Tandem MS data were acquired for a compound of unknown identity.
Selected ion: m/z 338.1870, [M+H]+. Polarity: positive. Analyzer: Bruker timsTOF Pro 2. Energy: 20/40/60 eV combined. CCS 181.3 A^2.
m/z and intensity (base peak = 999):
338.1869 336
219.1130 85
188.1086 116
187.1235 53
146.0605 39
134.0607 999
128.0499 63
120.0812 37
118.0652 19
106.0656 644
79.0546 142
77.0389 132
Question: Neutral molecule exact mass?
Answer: 337.1790
Question: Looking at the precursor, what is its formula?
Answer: C20H24N3O2+
Question: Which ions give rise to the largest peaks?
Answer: 219.1130 C12H15N2O2+; 188.1086 C12H14NO+; 187.1235 C12H15N2+; 134.0607 C8H8NO+; 128.0499 C9H6N+; 106.0656 C7H8N+; 79.0546 C6H7+; 77.0389 C6H5+
Question: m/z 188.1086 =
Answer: C12H14NO+
Question: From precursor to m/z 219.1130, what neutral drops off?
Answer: C8H9N
Question: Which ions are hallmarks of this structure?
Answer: 77.0389 = phenyl
Question: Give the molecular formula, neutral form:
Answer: C20H23N3O2
Question: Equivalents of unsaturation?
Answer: 11
Question: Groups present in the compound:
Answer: amide; benzene ring; pyridine
Question: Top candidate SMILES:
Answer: Cc1ccc(C(=O)NCCCC(=O)N2CCc3ccccc32)c(C)n1
